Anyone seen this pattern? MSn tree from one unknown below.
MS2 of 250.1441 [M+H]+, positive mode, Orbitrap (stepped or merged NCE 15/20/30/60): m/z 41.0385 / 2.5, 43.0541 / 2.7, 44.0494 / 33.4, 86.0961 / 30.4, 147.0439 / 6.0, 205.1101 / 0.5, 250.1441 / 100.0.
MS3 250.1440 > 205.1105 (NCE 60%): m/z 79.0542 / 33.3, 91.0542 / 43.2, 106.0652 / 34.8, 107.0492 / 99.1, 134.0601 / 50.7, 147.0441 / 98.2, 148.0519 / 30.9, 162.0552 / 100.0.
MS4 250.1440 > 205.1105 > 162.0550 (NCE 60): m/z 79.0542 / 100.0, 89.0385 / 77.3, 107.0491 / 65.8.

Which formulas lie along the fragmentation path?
C14H20NO3+ -(C2H5O)-> C12H15NO2+ -(C3H7)-> C9H8NO2+
1. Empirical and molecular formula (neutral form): C14H19NO3
2. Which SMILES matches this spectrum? CCCN1CCOC2c3cc(O)ccc3OCC21
